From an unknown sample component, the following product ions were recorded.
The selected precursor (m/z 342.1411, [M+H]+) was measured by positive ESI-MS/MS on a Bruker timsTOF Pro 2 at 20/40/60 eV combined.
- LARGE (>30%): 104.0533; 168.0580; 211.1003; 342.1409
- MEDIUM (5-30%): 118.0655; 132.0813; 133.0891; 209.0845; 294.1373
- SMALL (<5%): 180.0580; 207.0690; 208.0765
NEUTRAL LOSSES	CH4S (methanethiol) to 294.1373
FORMULA	C16H24ClN3OS
SMILES	CSCCC(N)C(=O)N1CCN(c2cc(Cl)ccc2C)CC1
NAME	(2S)-2-amino-1-[4-(5-chloro-2-methylphenyl)piperazin-1-yl]-4-(methylsulfanyl)butan-1-one
